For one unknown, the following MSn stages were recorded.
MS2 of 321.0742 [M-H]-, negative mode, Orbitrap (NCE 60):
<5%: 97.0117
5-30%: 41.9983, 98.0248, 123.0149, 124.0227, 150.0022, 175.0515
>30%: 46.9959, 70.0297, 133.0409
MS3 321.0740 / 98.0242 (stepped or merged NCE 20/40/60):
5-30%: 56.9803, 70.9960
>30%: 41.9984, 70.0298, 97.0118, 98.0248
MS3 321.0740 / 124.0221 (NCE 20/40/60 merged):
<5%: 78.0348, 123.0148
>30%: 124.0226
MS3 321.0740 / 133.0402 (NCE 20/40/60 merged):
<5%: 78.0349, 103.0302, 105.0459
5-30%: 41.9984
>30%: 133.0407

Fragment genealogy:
C15H17N2O2S2-, minus C11H13NS2 gives C4H4NO2-
C15H17N2O2S2-, minus C9H11NO2S gives C6H6NS-
C15H17N2O2S2-, minus C8H12OS2 gives C7H5N2O-
1. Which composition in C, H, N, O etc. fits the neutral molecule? C15H18N2O2S2
2. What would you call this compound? N-{2-hydroxy-2-[(thiophen-3-yl)methyl]propyl}-2-(methylsulfanyl)pyridine-3-carboxamide
3. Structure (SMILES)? CSc1ncccc1C(=O)NCC(C)(O)Cc1ccsc1
